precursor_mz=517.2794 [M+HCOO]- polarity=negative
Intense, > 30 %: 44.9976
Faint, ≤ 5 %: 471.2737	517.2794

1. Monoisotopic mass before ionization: 472.2825
2. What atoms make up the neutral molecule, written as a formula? C28H40O6
3. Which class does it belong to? Lipids and lipid-like molecules > Steroids and steroid derivatives
4. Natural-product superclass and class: Terpenoids; Steroids
5. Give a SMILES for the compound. C1CC(=O)C2(C)C3CCC4(C)C(C(C)C5CC(C)=C(CO)C(=O)O5)CCC4C3CC3OC32C1O
6. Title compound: Dihydrowithaferin A
7. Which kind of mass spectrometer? Orbitrap ID-X
8. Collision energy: 15% (normalized)
